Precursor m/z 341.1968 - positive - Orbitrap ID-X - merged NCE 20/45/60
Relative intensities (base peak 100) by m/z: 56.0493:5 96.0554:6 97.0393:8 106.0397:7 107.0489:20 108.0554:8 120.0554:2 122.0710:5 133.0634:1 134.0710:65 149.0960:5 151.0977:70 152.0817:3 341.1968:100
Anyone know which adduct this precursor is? [M+H]+
Q: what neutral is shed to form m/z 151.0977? C12H14O2
Substructure-indicative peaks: 107.0489 = hydroxybenzyl
Top-ranked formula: C19H24N4O2
Unsaturation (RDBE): 10
SMILES: CCCOc1ccc(CCC(=O)N2CC(Nc3ncccn3)C2)cc1
